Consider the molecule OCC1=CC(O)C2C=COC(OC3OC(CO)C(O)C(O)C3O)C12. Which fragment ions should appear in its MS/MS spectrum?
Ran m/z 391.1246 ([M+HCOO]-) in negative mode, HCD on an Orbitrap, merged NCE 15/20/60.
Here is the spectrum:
mz,intensity
44.9979,100
59.0135,7
85.0293,6
89.0242,5
121.0293,3
139.0399,3
165.0556,12
179.0560,5
183.0660,87
259.0964,3
345.1171,27
391.1225,20
